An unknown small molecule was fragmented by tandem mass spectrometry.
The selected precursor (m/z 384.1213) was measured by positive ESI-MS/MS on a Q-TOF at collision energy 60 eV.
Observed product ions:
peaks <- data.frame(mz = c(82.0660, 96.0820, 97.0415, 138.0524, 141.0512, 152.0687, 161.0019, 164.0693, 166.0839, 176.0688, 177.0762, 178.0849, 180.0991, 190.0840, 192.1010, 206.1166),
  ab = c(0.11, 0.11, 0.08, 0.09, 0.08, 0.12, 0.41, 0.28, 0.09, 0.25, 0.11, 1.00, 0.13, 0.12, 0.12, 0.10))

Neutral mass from [M+H]+: 384.1213 - 1.0073 = 383.1140 Da.
Formula: C14H20F3N3O4S, +3.6 ppm, RDBE 5 (one of 136 candidates at 10 ppm).
Candidate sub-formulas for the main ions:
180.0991 C8H13F3N+, loss of C6H8N2O4S
178.0849 C8H11F3N+, loss of C6H10N2O4S
176.0688 C8H9F3N+, loss of C6H12N2O4S
164.0693 C7H9F3N+, loss of C7H12N2O4S
161.0019 C4H5N2O3S+, loss of C10H16F3NO
Suggested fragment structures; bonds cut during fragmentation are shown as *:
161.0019 *S(=O)(=O)c1c(N)noc1C
Annotation: Cc1onc(N)c1S(=O)(=O)N1CCC(C(F)(F)F)C2(CCOCC2)C1, C14H20F3N3O4S
